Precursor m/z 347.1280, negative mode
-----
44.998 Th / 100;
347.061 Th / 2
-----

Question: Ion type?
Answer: [M+HCOO]-
Question: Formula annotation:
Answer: C13H22N2O4S
Question: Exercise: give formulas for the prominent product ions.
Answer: 44.998 CHO2-
Question: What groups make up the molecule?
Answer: amide; alcohol; carbamate; thioether; pyrrolidine
Question: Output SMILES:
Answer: CC(C)(C)OC(=O)N1CC(O)CC1C(=O)N1CCSC1
Question: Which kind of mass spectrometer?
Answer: Orbitrap ID-X
Question: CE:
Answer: NCE 20%
